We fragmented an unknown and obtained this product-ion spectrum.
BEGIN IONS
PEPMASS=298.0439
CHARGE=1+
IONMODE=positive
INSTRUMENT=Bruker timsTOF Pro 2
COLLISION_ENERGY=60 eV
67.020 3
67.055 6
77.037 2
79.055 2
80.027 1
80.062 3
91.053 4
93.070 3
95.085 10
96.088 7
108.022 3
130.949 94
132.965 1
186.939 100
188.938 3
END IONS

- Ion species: [M+H-CH3OH]+
- Computed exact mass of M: 329.0627
- Assigned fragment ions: 186.939 C6H4BrO2+, 130.949 C4H4Br+, 95.085 C7H11+, 91.053 C7H7+, 67.055 C5H7+
- Annotation, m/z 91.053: C7H7+
- Which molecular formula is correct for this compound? C14H20BrNO3
- SMILES: C1CCC(CNC(=O)c2oc(Br)cc2C)(OC)CC1
